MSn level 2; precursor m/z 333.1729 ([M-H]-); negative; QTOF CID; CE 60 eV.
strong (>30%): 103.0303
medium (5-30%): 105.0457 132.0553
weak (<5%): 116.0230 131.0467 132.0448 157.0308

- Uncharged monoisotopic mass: 334.1794
- Best-fit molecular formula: C20H22N4O
- For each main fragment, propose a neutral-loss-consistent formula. 132.0553 C7H6N3-; 105.0457 C6H5N2-; 103.0303 C6H3N2-
- Total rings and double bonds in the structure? 12
- Any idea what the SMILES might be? CN(CC(=O)NCC1(c2ccccc2)CCC1)c1ccc(C#N)cn1
- What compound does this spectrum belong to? 2-[(5-cyanopyridin-2-yl)(methyl)amino]-N-[(1-phenylcyclobutyl)methyl]acetamide
